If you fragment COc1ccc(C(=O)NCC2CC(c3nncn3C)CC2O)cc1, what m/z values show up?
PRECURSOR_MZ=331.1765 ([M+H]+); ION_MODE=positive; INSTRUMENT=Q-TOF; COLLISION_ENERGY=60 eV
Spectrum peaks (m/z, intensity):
Dominant:
135.0446 77.0396 107.0500 92.0266
Intermediate:
79.0550
Minor:
146.0719 148.0869 84.0569
CCS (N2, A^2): 181.0
